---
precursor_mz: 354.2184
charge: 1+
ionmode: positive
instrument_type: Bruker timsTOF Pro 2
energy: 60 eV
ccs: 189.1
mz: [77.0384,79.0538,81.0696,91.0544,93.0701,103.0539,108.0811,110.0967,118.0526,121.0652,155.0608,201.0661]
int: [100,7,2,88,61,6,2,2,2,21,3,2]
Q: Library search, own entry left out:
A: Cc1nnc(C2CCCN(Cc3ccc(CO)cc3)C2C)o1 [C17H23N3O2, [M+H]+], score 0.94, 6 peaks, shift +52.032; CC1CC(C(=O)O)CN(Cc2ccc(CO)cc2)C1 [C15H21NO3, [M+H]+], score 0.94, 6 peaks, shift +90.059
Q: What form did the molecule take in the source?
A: [M+H]+
Q: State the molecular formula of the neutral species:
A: C21H27N3O2
Q: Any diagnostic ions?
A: 91.0544 = benzyl/tropylium; 77.0384 = phenyl
Q: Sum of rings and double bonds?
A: 10
Q: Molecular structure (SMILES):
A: OCc1ccc(CN2CC3CCCC3(c3nc(CC4CC4)no3)C2)cc1
